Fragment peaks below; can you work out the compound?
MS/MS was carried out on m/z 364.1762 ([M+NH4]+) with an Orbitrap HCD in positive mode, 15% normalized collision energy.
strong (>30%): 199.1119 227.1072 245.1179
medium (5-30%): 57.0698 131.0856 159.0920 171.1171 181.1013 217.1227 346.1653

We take [M+NH4]+, so the intact neutral weighs 364.1762 - 18.0338 = 346.1424 Da.
5 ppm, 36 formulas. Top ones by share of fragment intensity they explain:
C20H18N4O2 -1.7 ppm, 81%
C10H24FN4O6P +1.8 ppm, 92%
C19H22O6 +2.1 ppm, 97%
Scoring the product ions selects C19H22O6 (mass error +2.1 ppm, RDBE 9).
Peak-by-peak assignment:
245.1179 C15H17O3+, loss of C4H9NO3
227.1072 C15H15O2+, loss of C4H11NO4
217.1227 C14H17O2+, loss of C5H9NO4
199.1119 C14H15O+, loss of C5H11NO5
181.1013 C14H13+, loss of C5H13NO6
131.0856 C10H11+, loss of C9H15NO6
57.0698 C4H9+, loss of C15H17NO6; butyl cation
Substructures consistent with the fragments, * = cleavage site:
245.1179 *C1CC(=C)C2CC(O)C(=C)C2C2OC(=O)C(=C)C12
227.1072 *C1CC2C(=C)CC(*)C3C(=C)C(=O)OC3C2C1=C
Which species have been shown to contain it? Centaurea solstitialis, Psephellus bellus, among others
Best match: Cynaropicrin (C19H22O6), SMILES C=C(CO)C(=O)OC1CC(=C)C2CC(O)C(=C)C2C2OC(=O)C(=C)C12
